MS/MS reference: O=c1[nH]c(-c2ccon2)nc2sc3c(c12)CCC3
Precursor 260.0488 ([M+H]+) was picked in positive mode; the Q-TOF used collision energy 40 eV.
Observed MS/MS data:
strong, over 30%: m/z 191.028
medium, 5 to 30%: m/z 104.050, 136.022, 164.018, 166.032, 178.033, 205.043, 260.048
Ion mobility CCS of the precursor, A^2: 151.6
